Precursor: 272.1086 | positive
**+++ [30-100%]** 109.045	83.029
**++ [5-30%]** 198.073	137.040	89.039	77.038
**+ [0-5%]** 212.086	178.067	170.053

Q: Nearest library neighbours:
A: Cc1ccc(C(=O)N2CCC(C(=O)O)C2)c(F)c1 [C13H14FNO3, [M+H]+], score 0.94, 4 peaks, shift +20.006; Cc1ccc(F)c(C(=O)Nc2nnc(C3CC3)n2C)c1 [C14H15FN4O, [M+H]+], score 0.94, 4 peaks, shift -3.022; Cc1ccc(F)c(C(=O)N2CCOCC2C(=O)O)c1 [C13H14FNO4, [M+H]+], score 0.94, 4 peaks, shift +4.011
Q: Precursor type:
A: [M+H-H2O]+
Q: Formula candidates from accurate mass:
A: C16H16FNO3 (+1.6 ppm), C11H20ClN5S (-3.1 ppm), C10H17FN5O2P (+5.2 ppm), C11H22F3NS2 (-9.3 ppm); 30 CHNOPSFCl formulas within 10 ppm
Q: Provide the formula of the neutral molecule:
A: C16H16FNO3
Q: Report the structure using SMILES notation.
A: COc1ccc(NC(=O)c2cccc(C)c2F)cc1CO
Q: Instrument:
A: Bruker timsTOF Pro 2
Q: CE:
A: 60 eV
Q: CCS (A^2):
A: 161.6
